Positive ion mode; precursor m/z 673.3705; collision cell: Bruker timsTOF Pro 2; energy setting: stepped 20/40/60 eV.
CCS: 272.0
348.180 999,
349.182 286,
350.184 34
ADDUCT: [2M+Na]+
NEUTRAL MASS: 325.1903
FORMULA: C18H23N5O
FRAGMENTS: 348.180 C18H23N5NaO+
